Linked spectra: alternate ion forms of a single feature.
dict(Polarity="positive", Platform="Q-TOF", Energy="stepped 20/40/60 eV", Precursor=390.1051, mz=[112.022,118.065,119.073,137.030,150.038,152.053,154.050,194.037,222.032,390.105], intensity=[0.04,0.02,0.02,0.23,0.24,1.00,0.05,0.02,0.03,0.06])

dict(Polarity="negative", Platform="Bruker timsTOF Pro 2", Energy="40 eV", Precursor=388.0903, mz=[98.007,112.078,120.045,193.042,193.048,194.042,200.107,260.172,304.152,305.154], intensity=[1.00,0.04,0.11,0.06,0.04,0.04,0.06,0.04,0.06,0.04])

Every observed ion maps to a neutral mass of 389.0978 from 390.1051 as [M+H]+, 389.0976 from 388.0903 as [M-H]-.
1. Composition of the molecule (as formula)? C19H20ClN3O2S
2. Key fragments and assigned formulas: from the [M+H]+ precursor, 222.032 C11H9ClNO2+; 152.053 C8H10NS+; 150.038 C8H8NS+; 137.030 C7H7NS+; 112.022 C5H6NS+
3. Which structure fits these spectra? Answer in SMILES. Cc1csc(C(NC(=O)c2cc(N3CCCC3=O)ccc2Cl)C2CC2)n1
